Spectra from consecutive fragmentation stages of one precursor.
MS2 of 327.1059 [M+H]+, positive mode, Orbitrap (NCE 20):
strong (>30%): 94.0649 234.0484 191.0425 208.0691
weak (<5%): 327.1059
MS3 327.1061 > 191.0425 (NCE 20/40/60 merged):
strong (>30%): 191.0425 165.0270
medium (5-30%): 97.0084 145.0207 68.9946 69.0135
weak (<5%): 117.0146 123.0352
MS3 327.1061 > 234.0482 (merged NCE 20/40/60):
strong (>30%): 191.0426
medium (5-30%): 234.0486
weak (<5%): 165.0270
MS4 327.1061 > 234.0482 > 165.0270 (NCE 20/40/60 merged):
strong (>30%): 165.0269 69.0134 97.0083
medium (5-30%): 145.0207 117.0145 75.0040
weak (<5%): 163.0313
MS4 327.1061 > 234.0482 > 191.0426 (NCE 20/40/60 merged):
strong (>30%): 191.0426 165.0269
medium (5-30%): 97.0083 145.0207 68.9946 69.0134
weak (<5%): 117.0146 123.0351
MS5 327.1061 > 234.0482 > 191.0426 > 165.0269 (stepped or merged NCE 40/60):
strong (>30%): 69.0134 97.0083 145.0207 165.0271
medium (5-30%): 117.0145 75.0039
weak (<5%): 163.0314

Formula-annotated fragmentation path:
C14H14F3N4O2+ -(C7H8N2O)-> C7H6F3N2O+
C14H14F3N4O2+ -(C6H7N)-> C8H7F3N3O2+ -(C3H3NO)-> C5H4F3N2O+
C14H14F3N4O2+ -(C6H7N)-> C8H7F3N3O2+ -(CHNO)-> C7H6F3N2O+ -(C2H2)-> C5H4F3N2O+
- Determine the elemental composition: C14H13F3N4O2
- Molecular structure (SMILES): O=C(NCCn1nc(C(F)(F)F)ccc1=O)Nc1ccccc1
